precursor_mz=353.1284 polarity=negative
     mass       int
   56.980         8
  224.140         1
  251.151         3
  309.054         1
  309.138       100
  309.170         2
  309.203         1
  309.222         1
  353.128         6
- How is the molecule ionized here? [M-H]-
- Mass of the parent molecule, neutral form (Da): 354.1362
- Predicted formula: C15H22N4O4S
- Fragment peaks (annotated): 309.138 C14H21N4O2S-
- Key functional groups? carboxylic acid, amide, urea, piperidine, thiazole
- Which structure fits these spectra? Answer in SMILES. CC(NC(=O)C1CCN(C(=O)N(C)C)CC1)c1ncc(C(=O)O)s1
- MS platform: Orbitrap ID-X
- Energy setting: 15% (normalized)
